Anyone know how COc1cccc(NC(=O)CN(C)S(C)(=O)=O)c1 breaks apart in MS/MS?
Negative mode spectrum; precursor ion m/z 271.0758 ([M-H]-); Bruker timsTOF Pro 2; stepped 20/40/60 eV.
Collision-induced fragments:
<mass_to_charge>63.9626 78.9857 107.0378 122.0620 134.0246 148.0053 148.0434 193.0994</mass_to_charge>
<intensity>3 13 58 36 58 4 3 100</intensity>
Collision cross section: 161.8
